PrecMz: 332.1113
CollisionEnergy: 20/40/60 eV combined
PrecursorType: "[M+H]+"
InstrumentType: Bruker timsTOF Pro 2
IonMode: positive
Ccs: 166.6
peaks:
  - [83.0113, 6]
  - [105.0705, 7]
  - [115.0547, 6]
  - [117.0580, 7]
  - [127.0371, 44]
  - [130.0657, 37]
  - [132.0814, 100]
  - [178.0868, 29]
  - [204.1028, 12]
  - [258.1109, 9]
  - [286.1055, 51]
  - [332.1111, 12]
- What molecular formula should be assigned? C15H16F3NO4
- Structure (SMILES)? CC(OCC(F)(F)F)C(=O)N1Cc2ccccc2CC1C(=O)O
